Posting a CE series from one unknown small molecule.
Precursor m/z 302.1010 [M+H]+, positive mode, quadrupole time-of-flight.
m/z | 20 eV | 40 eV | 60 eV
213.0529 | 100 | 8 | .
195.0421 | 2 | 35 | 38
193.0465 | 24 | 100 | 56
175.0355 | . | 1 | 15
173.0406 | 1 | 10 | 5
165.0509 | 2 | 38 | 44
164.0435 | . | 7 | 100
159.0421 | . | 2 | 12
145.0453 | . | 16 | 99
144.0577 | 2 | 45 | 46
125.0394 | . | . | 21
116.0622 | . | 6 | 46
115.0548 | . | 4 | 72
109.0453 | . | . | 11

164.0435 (C10H6F2+) becomes the base peak at high energy, while 213.0529 (C11H8F3O+) holds that role at low energy.
{"fragments": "213.0529 C11H8F3O+, 195.0421 C11H6F3+, 175.0355 C11H5F2+, 165.0509 C10H7F2+, 164.0435 C10H6F2+, 159.0421 C8H6F3+, 145.0453 C10H6F+, 116.0622 C9H8+", "formula": "C14H14F3NO3", "smiles": "CN(CC(=O)O)C(=O)C1CC1c1ccccc1C(F)(F)F"}
